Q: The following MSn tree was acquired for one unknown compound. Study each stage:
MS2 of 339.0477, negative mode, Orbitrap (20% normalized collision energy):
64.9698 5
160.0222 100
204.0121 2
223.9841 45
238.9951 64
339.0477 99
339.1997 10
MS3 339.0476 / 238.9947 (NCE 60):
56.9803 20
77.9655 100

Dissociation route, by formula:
C14H15N2O4S2-, minus C5H8O2 gives C9H7N2O2S2-
ADDUCT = [M-H]-
FORMULA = C14H16N2O4S2
SMILES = CC(C)C(NS(=O)(=O)c1cnc(-c2ccccc2)s1)C(=O)O
